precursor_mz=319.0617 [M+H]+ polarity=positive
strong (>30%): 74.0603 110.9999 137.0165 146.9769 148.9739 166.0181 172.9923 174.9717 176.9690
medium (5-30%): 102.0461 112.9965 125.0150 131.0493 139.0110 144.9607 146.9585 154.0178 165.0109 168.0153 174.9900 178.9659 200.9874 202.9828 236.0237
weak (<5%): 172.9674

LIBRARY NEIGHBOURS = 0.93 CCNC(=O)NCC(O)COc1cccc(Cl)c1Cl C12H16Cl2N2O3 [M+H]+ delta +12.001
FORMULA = C13H16Cl2N2O3
FRAGMENTS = 200.9874 C9H7Cl2O+; 174.9717 C7H5Cl2O+; 172.9923 C8H7Cl2+; 146.9769 C6H5Cl2+; 144.9607 C6H3Cl2+; 137.0165 C8H6Cl+; 110.9999 C6H4Cl+; 74.0603 C3H8NO+
SMILES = C=CCNC(=O)NCC(O)COc1cccc(Cl)c1Cl
INSTRUMENT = Bruker timsTOF Pro 2
COLLISION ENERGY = 40 eV
CCS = 169.1
